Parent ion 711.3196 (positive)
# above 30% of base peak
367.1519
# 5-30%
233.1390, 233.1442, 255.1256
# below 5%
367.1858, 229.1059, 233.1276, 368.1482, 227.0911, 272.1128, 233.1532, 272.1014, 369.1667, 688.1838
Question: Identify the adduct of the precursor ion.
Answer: [2M+Na]+
Question: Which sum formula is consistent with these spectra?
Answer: C18H21FN4O2
Question: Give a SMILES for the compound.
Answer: O=C(Nc1ncccn1)C1CCN(CCOc2ccccc2F)CC1
Question: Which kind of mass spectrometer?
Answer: Bruker timsTOF Pro 2
Question: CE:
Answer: 60 eV
